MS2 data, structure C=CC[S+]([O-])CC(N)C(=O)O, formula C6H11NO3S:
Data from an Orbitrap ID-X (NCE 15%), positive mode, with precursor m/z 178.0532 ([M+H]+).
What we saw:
mz | norm. int. (%) | annotation
42.034 | 25 | C2H4N+
44.049 | 2 | C2H6N+
73.011 | 4 | C3H5S+
74.024 | 3 | C2H4NO2+
88.039 | 100 | C3H6NO2+
120.011 | 7 | C3H6NO2S+
137.014 | 9 | C3H7NO3S+
161.027 | 3 | C6H9O3S+
